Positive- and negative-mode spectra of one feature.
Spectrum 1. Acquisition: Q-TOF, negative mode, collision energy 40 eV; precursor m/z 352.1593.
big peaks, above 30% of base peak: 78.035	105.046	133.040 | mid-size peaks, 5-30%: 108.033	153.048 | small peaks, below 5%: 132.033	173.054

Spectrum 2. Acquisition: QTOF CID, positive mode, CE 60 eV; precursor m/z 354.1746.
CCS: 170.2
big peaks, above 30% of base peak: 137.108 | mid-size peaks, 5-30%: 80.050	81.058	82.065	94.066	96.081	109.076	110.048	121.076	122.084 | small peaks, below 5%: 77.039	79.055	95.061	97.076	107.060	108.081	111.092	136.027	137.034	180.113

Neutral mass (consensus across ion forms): 353.1666 from 352.1593 as [M-H]-; 353.1673 from 354.1746 as [M+H]+
Which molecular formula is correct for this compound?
C16H21F2N5O2
Determine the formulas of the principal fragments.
from the [M+H]+ precursor, 137.108 C8H13N2+, 121.076 C7H9N2+, 109.076 C6H9N2+, 82.065 C5H8N+, 80.050 C5H6N+
Which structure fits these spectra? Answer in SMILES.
FC(F)COc1ncccc1NC(=O)NCCc1c(C)nn(C)c1C
